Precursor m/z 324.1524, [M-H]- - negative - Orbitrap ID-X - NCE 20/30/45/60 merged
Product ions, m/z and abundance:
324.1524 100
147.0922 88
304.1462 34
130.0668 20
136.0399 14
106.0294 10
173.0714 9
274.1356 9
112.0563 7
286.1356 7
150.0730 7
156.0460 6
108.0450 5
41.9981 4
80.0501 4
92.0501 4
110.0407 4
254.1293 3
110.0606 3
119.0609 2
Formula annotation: C16H21F2N3O2
Assigned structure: O=C(Nc1cnc2c(c1)CCCC2)N1CCC(F)(F)C(CO)C1
